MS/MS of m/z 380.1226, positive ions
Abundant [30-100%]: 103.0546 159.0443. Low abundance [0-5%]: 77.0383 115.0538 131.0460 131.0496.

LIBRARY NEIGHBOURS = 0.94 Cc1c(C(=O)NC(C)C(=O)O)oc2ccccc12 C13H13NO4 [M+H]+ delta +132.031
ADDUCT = [M+Na]+
CANDIDATE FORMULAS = C12H25Cl2N5O3 (-0.2 ppm), C18H19N3O5 (+2.5 ppm), C17H20N5O2P (-5.8 ppm), C11H24FN5O3S2 (+8.2 ppm); 71 CHNOPSFCl formulas within 10 ppm
FORMULA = C18H19N3O5
FRAGMENTS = 159.0443 C10H7O2+; 131.0496 C9H7O+; 115.0538 C9H7+; 103.0546 C8H7+; 77.0383 C6H5+
SMILES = COCc1nc(C2COCCN2C(=O)c2oc3ccccc3c2C)no1
INSTRUMENT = Bruker timsTOF Pro 2
COLLISION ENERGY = 60 eV
CCS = 187.1
